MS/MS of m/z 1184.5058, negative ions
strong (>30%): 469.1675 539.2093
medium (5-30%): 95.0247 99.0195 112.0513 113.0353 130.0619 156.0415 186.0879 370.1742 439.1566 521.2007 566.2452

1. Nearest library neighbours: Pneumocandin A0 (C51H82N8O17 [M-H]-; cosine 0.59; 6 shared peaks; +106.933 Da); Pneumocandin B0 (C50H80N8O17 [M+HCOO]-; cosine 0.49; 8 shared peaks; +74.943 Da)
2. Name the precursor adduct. [M+HCOO]-
3. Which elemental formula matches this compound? C58H73N7O17
4. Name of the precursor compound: Anidulafungin
5. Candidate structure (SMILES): CCCCCOc1ccc(-c2ccc(-c3ccc(C(=O)NC4CC(O)C(O)NC(=O)C5C(O)C(C)CN5C(=O)C(C(C)O)NC(=O)C(C(O)C(O)c5ccc(O)cc5)NC(=O)C5CC(O)CN5C(=O)C(C(C)O)NC4=O)cc3)cc2)cc1
6. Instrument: Orbitrap ID-X
7. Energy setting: merged NCE 15/20/60
